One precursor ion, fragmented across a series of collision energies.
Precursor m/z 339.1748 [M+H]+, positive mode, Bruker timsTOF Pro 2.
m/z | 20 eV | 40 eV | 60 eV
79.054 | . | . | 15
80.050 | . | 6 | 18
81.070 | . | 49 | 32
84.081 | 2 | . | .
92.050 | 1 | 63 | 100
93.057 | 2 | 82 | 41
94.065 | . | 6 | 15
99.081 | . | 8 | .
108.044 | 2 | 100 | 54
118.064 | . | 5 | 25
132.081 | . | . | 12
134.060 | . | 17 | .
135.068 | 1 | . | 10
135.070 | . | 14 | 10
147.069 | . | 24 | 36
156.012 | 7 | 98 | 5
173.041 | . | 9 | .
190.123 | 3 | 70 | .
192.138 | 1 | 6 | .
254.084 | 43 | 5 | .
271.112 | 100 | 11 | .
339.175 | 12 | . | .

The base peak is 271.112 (C12H19N2O3S+) when the collision energy is low and 92.050 (C6H6N+) when it is high.
Fragments: 271.112 C12H19N2O3S+; 254.084 C12H16NO3S+; 190.123 C12H16NO+; 156.012 C6H6NO2S+; 147.069 C9H9NO+; 134.060 C8H8NO+; 132.081 C9H10N+; 118.064 C8H8N+
Formula: C17H26N2O3S
Smiles: CC(C)CCC(=O)Nc1ccc(S(=O)(=O)NC2CCCC2)cc1
